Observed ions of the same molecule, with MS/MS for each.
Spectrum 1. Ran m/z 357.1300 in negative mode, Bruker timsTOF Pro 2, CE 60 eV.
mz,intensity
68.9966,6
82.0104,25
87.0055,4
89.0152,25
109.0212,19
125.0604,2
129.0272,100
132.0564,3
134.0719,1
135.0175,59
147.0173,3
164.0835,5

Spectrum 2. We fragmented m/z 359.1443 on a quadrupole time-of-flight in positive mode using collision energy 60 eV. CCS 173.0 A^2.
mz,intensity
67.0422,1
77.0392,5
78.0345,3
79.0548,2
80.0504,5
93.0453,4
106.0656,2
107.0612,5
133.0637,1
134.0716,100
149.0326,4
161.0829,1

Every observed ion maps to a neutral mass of 358.1373 from 357.1300 as [M-H]-; 358.1370 from 359.1443 as [M+H]+.
Q: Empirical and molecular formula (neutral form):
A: C14H17F3N6O2
Q: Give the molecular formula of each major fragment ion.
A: from the [M+H]+ precursor, 149.0326 C5H4F3N2+; 134.0716 C7H8N3+; 93.0453 C5H5N2+
Q: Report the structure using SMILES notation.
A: COCc1nc2n(n1)CC(NC(=O)Cn1ccc(C(F)(F)F)n1)CC2
